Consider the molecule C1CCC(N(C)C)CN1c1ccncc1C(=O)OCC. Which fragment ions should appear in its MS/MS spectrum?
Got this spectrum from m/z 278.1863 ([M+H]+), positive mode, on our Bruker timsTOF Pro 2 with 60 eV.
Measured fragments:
m/z | Rel. Int. | Ion
:-: | :-: | :-:
78.0342 | 100 | C5H4N+
131.0613 | 87 | C8H7N2+
159.0559 | 82 | C9H7N2O+
133.0402 | 64 | C7H5N2O+
169.0770 | 56 | C11H9N2+
187.0872 | 37 | C11H11N2O+
106.0291 | 29 | C6H4NO+
104.0501 | 26 | C7H6N+
168.0681 | 25 | C11H8N2+
119.0606 | 25 | C7H7N2+
171.0560 | 24 | C10H7N2O+
172.0631 | 18 | C10H8N2O+
107.0615 | 15 | C6H7N2+
145.0764 | 15 | C9H9N2+
147.0565 | 15 | C8H7N2O+
144.0684 | 14 | C9H8N2+
